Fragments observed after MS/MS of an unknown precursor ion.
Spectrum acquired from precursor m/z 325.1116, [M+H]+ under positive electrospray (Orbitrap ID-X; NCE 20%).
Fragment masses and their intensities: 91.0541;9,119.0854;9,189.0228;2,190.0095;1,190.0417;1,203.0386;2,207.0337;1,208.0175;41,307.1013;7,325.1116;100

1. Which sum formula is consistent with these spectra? C17H16N4OS
2. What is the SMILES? O=C(NCCCc1ccccc1)c1csc(-c2cnccn2)n1
